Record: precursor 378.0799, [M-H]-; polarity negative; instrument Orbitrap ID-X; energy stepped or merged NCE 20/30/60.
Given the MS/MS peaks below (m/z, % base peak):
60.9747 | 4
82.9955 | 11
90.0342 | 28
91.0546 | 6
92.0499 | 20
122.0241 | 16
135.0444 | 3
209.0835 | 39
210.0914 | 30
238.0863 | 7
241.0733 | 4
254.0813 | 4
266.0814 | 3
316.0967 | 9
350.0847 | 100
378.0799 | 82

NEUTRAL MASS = 379.0878
FRAGMENTS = 350.0847 C20H16NO3S-, 210.0914 C14H12NO-, 92.0499 C6H6N-, 90.0342 C6H4N-, 82.9955 C4H3S-
FORMULA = C21H17NO4S
SMILES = Cc1ccc(C(=O)Nc2cccc(C(=O)OCC(=O)c3cccs3)c2)cc1
NAME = 2-oxo-2-(2-thienyl)ethyl 3-[(4-methylbenzoyl)amino]benzoate
